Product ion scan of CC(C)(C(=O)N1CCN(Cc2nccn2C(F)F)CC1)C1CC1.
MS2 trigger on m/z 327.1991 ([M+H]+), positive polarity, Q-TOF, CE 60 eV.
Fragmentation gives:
+++ above 30% of base peak: m/z 83.086	99.092
++ 5-30%: m/z 70.066	81.045	84.068	97.076	131.042
+ below 5%: m/z 71.061	80.050	95.060	125.072
Ion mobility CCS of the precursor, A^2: 175.4
